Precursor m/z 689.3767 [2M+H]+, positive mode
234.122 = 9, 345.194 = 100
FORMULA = C18H24N4O3
GROUPS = amide; lactam; furan; pyrazole
SMILES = CCN1C(=O)CCC(C(=O)NCc2occc2C)C1c1ccnn1C
INSTRUMENT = Bruker timsTOF Pro 2
COLLISION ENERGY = 20 eV
CCS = 271.0
